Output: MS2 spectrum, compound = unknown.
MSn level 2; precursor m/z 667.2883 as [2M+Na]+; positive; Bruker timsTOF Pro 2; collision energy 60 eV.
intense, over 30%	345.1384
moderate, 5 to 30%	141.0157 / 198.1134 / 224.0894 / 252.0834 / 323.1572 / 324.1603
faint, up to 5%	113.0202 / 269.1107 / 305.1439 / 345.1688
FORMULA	C17H20F2N2O2
SMILES	O=C(NCC1CC1)C1CCCN(C(=O)c2cc(F)cc(F)c2)C1
